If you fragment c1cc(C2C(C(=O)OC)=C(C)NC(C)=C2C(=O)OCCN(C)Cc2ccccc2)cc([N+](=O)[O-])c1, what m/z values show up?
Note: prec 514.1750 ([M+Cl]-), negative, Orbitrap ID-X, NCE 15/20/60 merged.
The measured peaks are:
478.196 = 1.00
224.071 = 0.03
164.071 = 0.02
122.024 = 0.10
108.021 = 0.03
92.026 = 0.10
45.993 = 0.12
